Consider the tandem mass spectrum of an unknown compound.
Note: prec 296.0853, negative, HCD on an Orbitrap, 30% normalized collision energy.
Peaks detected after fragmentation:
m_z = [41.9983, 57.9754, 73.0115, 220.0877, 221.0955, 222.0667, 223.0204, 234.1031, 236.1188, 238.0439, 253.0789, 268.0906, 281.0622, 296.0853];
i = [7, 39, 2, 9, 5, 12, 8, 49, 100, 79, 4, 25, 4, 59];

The [M-H]- assignment implies a neutral mass of 296.0853 + 1.0073 = 297.0926 Da.
Candidates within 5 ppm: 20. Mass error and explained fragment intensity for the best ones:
C11H15F4N3S +1.0 ppm, 41%
C8H16F5N3OS -2.9 ppm, 99%
C16H15N3OS -3.4 ppm, 99%
Tie-break: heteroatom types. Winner C16H15N3OS (-3.4 ppm, RDBE 11); runner-up C8H16F5N3OS needs more element kinds.
Annotated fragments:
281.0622 C15H11N3OS-, loss of a methyl radical (CH3)
268.0906 C15H14N3S-, loss of carbon monoxide (CO)
238.0439 C13H8N3S-, loss of C3H6O
236.1188 C15H14N3-, loss of COS
234.1031 C15H12N3-, loss of CH2OS
223.0204 C12H5N3S-, loss of C4H9O
221.0955 C14H11N3-, loss of C2H3OS
220.0877 C14H10N3-, loss of C2H4OS
57.9754 CNS-, loss of C15H14N2O
The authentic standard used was Tanaproget, C16H15N3OS, SMILES Cn1c(C#N)ccc1-c1ccc2c(c1)C(C)(C)OC(=S)N2.
Which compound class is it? Benzoxazines
